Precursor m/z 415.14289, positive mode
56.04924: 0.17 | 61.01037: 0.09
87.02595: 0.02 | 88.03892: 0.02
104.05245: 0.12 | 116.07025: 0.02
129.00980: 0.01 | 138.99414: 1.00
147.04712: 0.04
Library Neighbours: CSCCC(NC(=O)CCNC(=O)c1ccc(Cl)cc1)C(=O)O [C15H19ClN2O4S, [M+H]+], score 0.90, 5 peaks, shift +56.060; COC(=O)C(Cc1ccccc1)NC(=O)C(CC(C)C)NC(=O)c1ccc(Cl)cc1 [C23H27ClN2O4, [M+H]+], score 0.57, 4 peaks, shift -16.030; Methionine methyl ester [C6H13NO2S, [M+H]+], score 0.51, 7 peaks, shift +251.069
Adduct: [M+NH4]+
Formula: C20H19N3O4S
Fragments: 56.04924 C3H6N+
Instrument: Orbitrap ID-X
Collision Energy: NCE 60
